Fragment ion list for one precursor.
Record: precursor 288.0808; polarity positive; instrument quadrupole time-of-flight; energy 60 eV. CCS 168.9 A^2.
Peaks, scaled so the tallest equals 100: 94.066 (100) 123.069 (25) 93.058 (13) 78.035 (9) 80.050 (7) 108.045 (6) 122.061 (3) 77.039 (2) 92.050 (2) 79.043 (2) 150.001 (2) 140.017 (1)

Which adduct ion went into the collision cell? [M+H]+
Chemical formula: C14H13N3O2S
Annotated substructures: pyridine, thiophene, pyrimidine
Can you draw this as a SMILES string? c1nc2c(C)csc2c(=O)n1Cc1ccn(C)c(=O)c1
